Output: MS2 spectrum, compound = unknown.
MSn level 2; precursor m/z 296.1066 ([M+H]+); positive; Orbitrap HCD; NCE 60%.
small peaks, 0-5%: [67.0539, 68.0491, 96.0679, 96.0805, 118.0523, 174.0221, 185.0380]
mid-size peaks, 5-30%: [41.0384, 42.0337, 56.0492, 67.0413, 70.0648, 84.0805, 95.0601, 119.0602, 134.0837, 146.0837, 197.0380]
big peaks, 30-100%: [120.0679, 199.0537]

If [M+H]+ is correct, the neutral compound is 296.1066 - 1.0073 = 295.0993 Da.
Within 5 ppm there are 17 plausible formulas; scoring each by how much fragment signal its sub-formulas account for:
C11H11F2N7O 0.0 ppm, 100%
C13H17N3O3S +0.9 ppm, 100%
C10H18FN3O4S -3.0 ppm, 93%
C8H18ClN7OS +3.8 ppm, 94%
C14H10FN7 +3.9 ppm, 99%
Equally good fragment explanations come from C13H17N3O3S and C11H11F2N7O. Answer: C13H17N3O3S, with +0.9 ppm error and RDBE 7.
Identify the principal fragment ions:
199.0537 C8H11N2O2S+, loss of C5H7NO
134.0837 C8H10N2+, loss of C5H8NO3S
120.0679 C7H8N2+, loss of C6H10NO3S
95.0601 C5H7N2+, loss of C8H11NO3S
84.0805 C5H10N+, loss of C8H8N2O3S
56.0492 C3H6N+, loss of C10H12N2O3S
42.0337 C2H4N+, loss of C11H14N2O3S
Fragment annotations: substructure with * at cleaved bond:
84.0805 *CCN(*)C1CC1
56.0492 *N(*)C1CC1
Assigned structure CS(=O)(=O)c1ccc(N2CCN(C3CC3)C(=O)C2)nc1; molecular formula C13H17N3O3S.
Isomers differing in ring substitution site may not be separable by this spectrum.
